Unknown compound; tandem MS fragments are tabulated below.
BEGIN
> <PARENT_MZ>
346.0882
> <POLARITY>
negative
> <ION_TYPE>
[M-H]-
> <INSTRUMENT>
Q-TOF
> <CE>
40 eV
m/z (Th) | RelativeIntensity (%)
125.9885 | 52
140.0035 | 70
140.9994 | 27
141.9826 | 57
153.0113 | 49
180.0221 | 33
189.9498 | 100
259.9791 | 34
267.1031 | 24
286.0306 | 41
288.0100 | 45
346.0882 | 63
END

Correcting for [M-H]-, the parent compound comes out at 346.0882 + 1.0073 = 347.0955 Da.
10 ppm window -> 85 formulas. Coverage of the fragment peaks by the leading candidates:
C14H22NO5PS -0.4 ppm, 85%
C8H17Cl2F2N9 +0.8 ppm, 88%
C15H22ClNO4S -1.0 ppm, 100%
C12H16F2N5O3P -1.2 ppm, 81%
C14H20ClFN3O2P -3.1 ppm, 84%
Looks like C15H22ClNO4S is the answer: fragments fit, -1.0 ppm, RDBE 5.
Product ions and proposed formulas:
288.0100 C11H11ClNO4S-, loss of C4H10
286.0306 C12H13ClNO3S-, loss of C3H8O
259.9791 C9H7ClNO4S-, loss of C6H14
189.9498 C6H3ClO3S-, loss of C9H18NO
Fragment-to-structure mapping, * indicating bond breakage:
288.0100 *Oc1ccc(S(=O)(=O)NC2CCOC(*)C2)cc1Cl
189.9498 *Oc1ccc(S(*)(=O)=O)cc1Cl
Correct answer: S(=O)(=O)(NC1CCOC(C(C)C)C1)c1ccc(OC)c(Cl)c1 with formula C15H22ClNO4S
